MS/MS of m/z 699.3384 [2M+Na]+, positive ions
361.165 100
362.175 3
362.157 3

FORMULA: C19H22N4O2
FRAGMENTS: 361.165 C19H22N4NaO2+
INSTRUMENT: Bruker timsTOF Pro 2
COLLISION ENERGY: 20 eV
CCS: 278.0
